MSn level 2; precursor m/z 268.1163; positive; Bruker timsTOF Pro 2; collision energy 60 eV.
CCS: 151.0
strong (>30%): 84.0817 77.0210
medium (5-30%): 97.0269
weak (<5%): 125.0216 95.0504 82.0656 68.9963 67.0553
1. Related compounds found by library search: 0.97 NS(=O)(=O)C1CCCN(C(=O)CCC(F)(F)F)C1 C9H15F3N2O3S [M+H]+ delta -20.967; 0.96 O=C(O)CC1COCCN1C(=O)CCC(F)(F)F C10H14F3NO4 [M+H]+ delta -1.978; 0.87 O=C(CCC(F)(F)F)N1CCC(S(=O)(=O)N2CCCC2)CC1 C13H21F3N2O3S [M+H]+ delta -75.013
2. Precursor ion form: [M+H]+
3. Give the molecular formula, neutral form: C11H16F3NO3
4. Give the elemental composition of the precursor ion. C11H17F3NO3+
5. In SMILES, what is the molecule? C(F)(F)(F)CCC(=O)NC1(C(=O)OC)CCCC1
6. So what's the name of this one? methyl 1-(4,4,4-trifluorobutanamido)cyclopentane-1-carboxylate
